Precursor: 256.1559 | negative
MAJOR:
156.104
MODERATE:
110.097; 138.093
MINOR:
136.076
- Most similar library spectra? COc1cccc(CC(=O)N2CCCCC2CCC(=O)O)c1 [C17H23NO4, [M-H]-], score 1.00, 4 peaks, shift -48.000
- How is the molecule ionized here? [M-H]-
- Candidate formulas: C13H23NO4 (+1.8 ppm), C14H19N5 (-3.4 ppm), C14H24FNS (+7.1 ppm), C11H20FN5O (-7.8 ppm)
- Which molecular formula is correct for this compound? C13H23NO4
- For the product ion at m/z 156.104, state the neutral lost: C5H8O2
- Assigned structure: COC(C)CC(=O)N1CCCCC1CCC(=O)O
- MS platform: Bruker timsTOF Pro 2
- CE: 40 eV
- CCS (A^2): 163.0
